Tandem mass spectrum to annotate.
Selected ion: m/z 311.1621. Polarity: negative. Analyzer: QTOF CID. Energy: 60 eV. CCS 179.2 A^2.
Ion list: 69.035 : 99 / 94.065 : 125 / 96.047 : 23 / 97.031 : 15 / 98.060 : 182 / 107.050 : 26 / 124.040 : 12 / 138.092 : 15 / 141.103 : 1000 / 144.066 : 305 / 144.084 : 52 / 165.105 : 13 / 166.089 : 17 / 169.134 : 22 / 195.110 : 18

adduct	[M-H]-
neutral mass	312.1685
precursor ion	C15H23N2O5-
fragments	144.066 C6H10NO3-, 141.103 C7H13N2O-, 98.060 C5H8NO-, 94.065 C6H8N-, 69.035 C4H5O-
formula	C15H24N2O5
rdbe	5
groups	carboxylic acid; amide; alcohol; piperidine
smiles	C1(O)(C(=O)O)CCN(C(=O)C(NC(C)=O)C2CCCC2)CC1
